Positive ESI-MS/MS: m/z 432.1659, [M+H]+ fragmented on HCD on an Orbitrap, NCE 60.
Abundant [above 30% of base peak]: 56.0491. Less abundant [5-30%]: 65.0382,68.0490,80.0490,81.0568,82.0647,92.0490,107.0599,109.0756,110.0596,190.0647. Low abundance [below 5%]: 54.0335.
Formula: C23H21N5O4
Precursor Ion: C23H22N5O4+
Smiles: C(=O)(Nc1cccc(C#Cc2cccc(C(=O)OC)c2)c1)N1CCn2nnc(CO)c2C1
